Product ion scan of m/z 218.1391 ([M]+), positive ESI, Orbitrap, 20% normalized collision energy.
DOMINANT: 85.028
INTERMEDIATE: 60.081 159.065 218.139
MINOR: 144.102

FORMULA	C10H20NO4+
NEUTRAL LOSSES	C3H9N (trimethylamine) to 159.065
CLASS	Fatty acid esters
NP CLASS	Fatty acids; Fatty esters
SMILES	C(CC(=O)O)(C[N+](C)(C)C)OC(=O)CC
NAME	Propionyl-L-Carnitine
MAIN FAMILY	Hominidae
